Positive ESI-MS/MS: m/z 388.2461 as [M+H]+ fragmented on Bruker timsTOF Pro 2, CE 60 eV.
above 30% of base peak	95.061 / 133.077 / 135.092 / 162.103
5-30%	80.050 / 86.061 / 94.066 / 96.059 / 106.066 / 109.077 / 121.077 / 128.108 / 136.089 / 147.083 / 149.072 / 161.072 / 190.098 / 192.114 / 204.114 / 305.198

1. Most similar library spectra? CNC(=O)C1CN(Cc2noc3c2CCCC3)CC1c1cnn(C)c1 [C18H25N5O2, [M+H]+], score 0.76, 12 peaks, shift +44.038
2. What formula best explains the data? C19H29N7O2
3. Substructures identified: amide, tertiary amine, morpholine, pyrrolidine, pyrazole
4. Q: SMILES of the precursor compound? C1CN(C(=O)C2CN(Cc3ncnn3C)CC2c2cnn(C)c2)C(C)(C)CO1
